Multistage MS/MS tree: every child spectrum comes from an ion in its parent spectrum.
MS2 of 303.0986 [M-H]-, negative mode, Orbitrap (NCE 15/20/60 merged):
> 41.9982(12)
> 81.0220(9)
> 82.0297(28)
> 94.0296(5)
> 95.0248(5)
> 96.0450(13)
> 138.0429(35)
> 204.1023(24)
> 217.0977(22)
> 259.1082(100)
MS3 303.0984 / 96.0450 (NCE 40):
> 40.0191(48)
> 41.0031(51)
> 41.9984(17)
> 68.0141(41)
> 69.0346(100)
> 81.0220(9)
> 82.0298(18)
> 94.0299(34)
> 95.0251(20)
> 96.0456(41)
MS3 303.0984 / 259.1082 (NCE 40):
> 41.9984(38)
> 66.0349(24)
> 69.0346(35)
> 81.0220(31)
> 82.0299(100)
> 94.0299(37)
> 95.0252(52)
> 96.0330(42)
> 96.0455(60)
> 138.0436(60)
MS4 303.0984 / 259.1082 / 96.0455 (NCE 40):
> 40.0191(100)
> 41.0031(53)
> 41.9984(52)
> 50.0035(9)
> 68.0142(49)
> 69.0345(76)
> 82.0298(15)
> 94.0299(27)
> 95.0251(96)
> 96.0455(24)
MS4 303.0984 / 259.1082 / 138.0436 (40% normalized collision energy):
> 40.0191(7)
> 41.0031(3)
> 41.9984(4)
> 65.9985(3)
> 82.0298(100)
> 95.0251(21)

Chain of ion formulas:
C15H15N2O5-, minus C10H9NO4 gives C5H6NO-
C15H15N2O5-, minus CO2 gives C14H15N2O3-, minus C9H9NO2 gives C5H6NO-
C15H15N2O5-, minus CO2 gives C14H15N2O3-, minus C8H9O gives C6H6N2O2-
1. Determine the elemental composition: C15H16N2O5
2. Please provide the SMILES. C(C(=O)NC(C(=O)O)c1ccc(OC)cc1)c1cc(C)on1
